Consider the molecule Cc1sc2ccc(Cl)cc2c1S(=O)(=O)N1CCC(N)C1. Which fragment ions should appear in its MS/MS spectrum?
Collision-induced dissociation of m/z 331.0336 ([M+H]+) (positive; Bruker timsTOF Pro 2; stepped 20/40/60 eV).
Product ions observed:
strong (>30%): 331.0341 244.9498 196.9829 180.9880 149.0383
medium (5-30%): 314.0076 267.0722 168.9881 146.0194 145.0112 142.9723 134.0190 133.0110 125.0160 102.0468 83.0608
weak (<5%): 250.0466 137.0159 70.0654
Collision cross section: 176.8
